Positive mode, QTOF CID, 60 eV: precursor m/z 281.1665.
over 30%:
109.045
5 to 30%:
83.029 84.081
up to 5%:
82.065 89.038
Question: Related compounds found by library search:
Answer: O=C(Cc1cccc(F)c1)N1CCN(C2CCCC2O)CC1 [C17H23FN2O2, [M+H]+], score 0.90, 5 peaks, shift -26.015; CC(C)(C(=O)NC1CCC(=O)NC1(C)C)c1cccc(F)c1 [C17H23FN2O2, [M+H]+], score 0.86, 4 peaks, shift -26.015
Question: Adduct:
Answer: [M+H]+
Question: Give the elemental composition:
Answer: C15H21FN2O2
Question: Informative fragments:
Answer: 109.045 = fluorobenzyl; 84.081 = tetrahydropyridinium (piperidine type)
Question: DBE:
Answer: 6
Question: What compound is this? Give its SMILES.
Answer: CC(N)C(=O)N1CCC(OCc2ccccc2F)CC1
